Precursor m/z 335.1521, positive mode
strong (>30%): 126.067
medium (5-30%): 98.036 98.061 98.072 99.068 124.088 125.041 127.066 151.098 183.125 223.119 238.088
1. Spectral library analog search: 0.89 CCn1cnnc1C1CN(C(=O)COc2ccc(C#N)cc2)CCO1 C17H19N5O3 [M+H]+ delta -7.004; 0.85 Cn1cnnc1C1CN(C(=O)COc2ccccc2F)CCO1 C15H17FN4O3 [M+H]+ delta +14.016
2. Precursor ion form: [M+H]+
3. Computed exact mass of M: 334.1441
4. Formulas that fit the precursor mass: C9H25ClFN6O2P (-0.3 ppm), C16H19FN4O3 (+2.1 ppm), C8H24ClFN8OS (-5.4 ppm), C24H18N2 (-6.5 ppm), C21H19FN2O (-9.9 ppm); 55 CHNOPSFCl formulas within 10 ppm
5. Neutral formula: C16H19FN4O3
6. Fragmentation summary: 238.088 C12H13FNO3+; 223.119 C10H15N4O2+; 125.041 C7H6FO+
7. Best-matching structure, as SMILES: CCn1cnnc1C1CN(C(=O)COc2ccccc2F)CCO1
8. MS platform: Bruker timsTOF Pro 2
9. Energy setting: 40 eV
10. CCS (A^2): 170.2
